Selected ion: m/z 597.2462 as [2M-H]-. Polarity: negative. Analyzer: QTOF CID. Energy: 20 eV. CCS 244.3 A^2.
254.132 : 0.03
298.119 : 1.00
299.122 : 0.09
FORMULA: C16H17N3O3
GROUPS: carboxylic acid, amide, benzene ring, pyrazole
SMILES: OC(=O)Cn1ccc(NC(=O)C2CC2c2ccccc2C)n1
